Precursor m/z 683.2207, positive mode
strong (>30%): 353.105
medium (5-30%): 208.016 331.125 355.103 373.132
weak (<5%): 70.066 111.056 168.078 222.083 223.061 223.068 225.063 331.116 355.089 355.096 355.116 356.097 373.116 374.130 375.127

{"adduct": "[2M+Na]+", "neutral_mass": "330.1150", "formula": "C16H18N4O2S", "fragments": "353.105 C16H18N4NaO2S+", "smiles": "C(C)(Sc1nnc(-c2ccc(C(C)C)cc2)o1)c1nnc(C)o1", "instrument": "Bruker timsTOF Pro 2", "collision_energy": "40 eV", "ccs": "261.0"}
